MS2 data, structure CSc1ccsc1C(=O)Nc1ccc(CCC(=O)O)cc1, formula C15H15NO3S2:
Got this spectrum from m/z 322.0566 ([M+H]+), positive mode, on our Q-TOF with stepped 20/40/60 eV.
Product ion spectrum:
> 30 %: m/z 156.978 [C6H5OS2+]
5–30 %: m/z 85.011 [C4H5S+], 128.983 [C5H5S2+], 141.954 [C5H2OS2+]
≤ 5 %: m/z 113.960 [C4H2S2+]
